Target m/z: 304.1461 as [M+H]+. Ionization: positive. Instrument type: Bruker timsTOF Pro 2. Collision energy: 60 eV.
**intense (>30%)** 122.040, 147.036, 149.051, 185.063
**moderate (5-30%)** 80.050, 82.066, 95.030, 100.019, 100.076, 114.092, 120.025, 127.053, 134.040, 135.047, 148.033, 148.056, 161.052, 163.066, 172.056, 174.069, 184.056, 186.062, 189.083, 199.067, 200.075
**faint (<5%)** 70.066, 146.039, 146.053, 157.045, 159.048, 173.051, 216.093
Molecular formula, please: C16H18FN3O2
What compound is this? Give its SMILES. C1CN(C(C)=O)C2CN(c3ccc(F)cc3C#N)CCC2O1
